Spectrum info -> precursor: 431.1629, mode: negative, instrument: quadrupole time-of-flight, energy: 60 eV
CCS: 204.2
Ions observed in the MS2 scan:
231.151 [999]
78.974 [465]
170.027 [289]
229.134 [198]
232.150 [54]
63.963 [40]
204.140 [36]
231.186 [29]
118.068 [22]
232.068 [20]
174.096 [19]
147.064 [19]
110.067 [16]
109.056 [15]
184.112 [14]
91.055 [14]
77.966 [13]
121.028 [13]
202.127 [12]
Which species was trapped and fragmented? [M+HCOO]-
Q: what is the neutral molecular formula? C21H26N2O3S
Note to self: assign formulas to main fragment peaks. 231.151 C14H19N2O-; 170.027 C7H8NO2S-; 78.974 HNO2S-
Structural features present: amide; sulfonamide; benzene ring; piperidine
Structure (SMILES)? C1CN(S(=O)(=O)Cc2ccccc2)CCC1C(=O)NCc1ccc(C)cc1
